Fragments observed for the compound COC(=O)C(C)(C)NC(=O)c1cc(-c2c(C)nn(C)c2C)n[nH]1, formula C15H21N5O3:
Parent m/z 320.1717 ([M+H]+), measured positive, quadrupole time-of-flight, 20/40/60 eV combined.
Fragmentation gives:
ProductMz,norm. int.,label
203.0935,1.000,C10H11N4O+
320.1725,0.876,C15H22N5O3+
147.0922,0.277,
131.0613,0.182,
132.0683,0.175,
77.0385,0.101,
106.0653,0.079,
148.0905,0.072,
175.0876,0.065,
79.0543,0.054,
146.0842,0.054,
104.0509,0.041,
118.0647,0.040,
91.0544,0.039,
103.0543,0.034,
260.1508,0.033,C13H18N5O+
